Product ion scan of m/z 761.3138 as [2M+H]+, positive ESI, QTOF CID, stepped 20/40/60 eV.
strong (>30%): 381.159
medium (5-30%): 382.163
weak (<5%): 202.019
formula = C17H24N4O4S
fragments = 381.159 C17H25N4O4S+
